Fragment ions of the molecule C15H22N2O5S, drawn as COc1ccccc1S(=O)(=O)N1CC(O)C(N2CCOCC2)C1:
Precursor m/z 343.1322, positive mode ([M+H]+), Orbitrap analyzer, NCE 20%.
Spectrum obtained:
343.132 (100%) = C15H23N2O5S+; 154.110 (11%) = C8H14N2O+; 100.075 (9%) = C5H10NO+; 325.121 (8%) = C15H21N2O4S+; 153.102 (7%) = C8H13N2O+; 189.022 (2%); 171.011 (2%) = C7H7O3S+
